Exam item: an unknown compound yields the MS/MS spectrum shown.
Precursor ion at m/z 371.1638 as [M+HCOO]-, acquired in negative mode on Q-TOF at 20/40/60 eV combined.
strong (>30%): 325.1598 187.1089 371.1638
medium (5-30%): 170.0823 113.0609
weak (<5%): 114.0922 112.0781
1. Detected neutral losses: CH2O2 (formic acid from the adduct) to 325.1598
2. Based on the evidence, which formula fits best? C16H26N2O3S
3. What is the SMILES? Cc1ccc(CC(C)NC(=O)NCC2(CO)CCOCC2)s1
